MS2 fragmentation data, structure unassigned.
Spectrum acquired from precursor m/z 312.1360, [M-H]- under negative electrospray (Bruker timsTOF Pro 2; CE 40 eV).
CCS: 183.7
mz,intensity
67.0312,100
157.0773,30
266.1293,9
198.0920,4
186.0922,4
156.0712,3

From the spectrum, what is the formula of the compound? C17H19N3O3
Connectivity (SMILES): O=C(O)C1CCCCN1C(=O)c1ccc(Cn2ccnc2)cc1
